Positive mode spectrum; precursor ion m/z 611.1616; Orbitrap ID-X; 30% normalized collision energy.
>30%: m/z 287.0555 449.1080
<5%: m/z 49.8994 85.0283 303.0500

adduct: [M+H]+
formula: C27H30O16
groups: phenol, alcohol, glycoside, benzene ring
smiles: O=c1cc(-c2ccc(OC3OC(CO)C(O)C(O)C3O)c(OC3OC(CO)C(O)C(O)C3O)c2)oc2cc(O)cc(O)c12
name: Luteolin 3',4'-di-O-beta-D-glucopyranoside
